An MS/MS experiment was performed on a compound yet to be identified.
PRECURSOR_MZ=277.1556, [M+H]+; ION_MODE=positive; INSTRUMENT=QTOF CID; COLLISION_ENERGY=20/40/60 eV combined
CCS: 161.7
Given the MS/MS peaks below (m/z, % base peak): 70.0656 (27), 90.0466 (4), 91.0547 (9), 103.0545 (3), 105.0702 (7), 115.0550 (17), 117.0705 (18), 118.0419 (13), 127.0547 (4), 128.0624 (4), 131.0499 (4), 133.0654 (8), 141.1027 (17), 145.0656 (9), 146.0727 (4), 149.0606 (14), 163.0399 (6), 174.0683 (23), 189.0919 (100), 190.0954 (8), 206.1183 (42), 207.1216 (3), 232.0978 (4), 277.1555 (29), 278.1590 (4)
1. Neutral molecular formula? C15H20N2O3
2. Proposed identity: 2-(2,3-dihydro-1,4-benzodioxin-5-yl)-N-ethylpyrrolidine-1-carboxamide
3. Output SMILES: CCNC(=O)N1CCCC1c1cccc2c1OCCO2
